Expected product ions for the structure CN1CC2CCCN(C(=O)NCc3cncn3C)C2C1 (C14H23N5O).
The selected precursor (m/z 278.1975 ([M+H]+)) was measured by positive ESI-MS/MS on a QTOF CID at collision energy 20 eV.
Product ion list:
138.0672 = 100 | 141.1392 = 86 | 278.1983 = 34 | 95.0602 = 23 | 196.1465 = 8 | 276.1812 = 7 | 167.1183 = 5 | 83.0598 = 5 | 139.0643 = 5 | 182.1282 = 4 | 96.0808 = 2
Collision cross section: 163.6
